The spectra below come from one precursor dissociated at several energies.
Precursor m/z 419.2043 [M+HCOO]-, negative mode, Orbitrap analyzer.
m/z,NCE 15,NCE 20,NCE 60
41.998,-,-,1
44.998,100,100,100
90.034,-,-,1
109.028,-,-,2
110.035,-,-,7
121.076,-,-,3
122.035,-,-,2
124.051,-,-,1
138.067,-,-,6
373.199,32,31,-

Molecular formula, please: C18H26N6O3. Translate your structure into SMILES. CCOc1cc(NCC2CC(=O)N(CCOC)C2c2cnn(C)c2)ncn1.
